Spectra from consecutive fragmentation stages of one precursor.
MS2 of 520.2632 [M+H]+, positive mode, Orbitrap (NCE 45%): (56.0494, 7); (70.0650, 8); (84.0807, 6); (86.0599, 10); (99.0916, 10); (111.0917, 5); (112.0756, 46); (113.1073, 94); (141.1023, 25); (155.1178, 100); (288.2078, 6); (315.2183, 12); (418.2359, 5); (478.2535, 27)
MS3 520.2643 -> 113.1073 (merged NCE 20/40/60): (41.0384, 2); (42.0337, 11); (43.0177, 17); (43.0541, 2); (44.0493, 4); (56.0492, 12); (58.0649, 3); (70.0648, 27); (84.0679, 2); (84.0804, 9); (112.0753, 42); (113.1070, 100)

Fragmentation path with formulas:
C25H33F3N7O2+ -(C19H20F3N5O2)-> C6H13N2+
Based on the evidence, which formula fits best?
C25H32F3N7O2
Molecule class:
Phenylpiperidines
Write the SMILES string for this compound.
CC(=O)N1CCN(CCOc2ccc(C3CCN(C4=Nn5c(nnc5C(F)(F)F)CC4)CC3)cc2)CC1
